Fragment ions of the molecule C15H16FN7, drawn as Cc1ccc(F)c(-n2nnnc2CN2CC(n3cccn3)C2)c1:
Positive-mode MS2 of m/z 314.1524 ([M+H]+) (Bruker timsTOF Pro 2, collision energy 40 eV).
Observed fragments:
163.0659:14 151.0644:2 150.0719:9 137.0588:2 136.0882:15 108.0691:4 107.0609:13 81.0448:4 68.0495:100
CCS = 171.2
